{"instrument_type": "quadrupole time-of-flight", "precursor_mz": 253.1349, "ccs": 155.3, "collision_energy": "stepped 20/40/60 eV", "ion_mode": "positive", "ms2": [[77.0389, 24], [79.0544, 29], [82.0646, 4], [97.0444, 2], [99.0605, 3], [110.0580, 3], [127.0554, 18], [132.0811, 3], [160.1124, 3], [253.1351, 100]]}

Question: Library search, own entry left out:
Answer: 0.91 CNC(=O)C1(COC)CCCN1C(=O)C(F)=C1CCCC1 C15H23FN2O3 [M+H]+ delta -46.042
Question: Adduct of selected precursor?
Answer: [M+H-CH3OH]+
Question: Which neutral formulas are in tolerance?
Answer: C14H21FN2O3 (+0.8 ppm), C16H25ClO2 (-1.7 ppm), C12H18F2N6 (-8.0 ppm), C14H21F5 (-8.8 ppm), C7H24N8S2 (-9.5 ppm); 24 CHNOPSFCl formulas within 10 ppm
Question: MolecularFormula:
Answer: C14H21FN2O3
Question: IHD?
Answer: 5
Question: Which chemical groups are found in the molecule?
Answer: amide, methoxy, pyrrolidine
Question: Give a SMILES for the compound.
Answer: COCC1(C(N)=O)CCCN1C(=O)C(F)=C1CCCC1
